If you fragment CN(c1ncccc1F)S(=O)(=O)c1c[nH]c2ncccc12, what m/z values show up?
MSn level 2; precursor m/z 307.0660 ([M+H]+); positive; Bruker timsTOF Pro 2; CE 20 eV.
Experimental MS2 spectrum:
strong (>30%): 127.0672 [C6H8FN2+] 181.0075 [C7H5N2O2S+] 307.0668 [C13H12FN4O2S+]
medium (5-30%): 118.0533 126.0595 243.1050
weak (<5%): 133.0404
CCS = 167.3
